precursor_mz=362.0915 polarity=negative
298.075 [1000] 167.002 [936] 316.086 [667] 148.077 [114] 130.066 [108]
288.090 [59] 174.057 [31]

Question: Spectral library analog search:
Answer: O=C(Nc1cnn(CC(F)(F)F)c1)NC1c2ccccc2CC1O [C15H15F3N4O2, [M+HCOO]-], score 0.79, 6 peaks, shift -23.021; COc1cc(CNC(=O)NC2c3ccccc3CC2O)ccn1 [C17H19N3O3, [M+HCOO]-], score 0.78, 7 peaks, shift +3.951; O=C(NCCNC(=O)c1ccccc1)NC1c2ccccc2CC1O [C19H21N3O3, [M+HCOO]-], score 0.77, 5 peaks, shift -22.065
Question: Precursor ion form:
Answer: [M+HCOO]-
Question: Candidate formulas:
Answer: C16H16ClN3O2 (+0.6 ppm), C22H11N3 (-6.3 ppm), C9H15N7O4S (+8.4 ppm); 55 CHNOPSFCl formulas within 10 ppm
Question: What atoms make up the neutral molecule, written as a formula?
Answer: C16H16ClN3O2
Question: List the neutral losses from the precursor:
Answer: CH2O2 (formic acid from the adduct) to 316.086
Question: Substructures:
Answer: alcohol; urea; benzene ring; pyridine; aryl chloride
Question: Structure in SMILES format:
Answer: O=C(NCc1ccc(Cl)cn1)NC1c2ccccc2CC1O
Question: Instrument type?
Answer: Bruker timsTOF Pro 2
Question: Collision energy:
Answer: 20 eV
Question: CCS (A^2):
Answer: 186.2
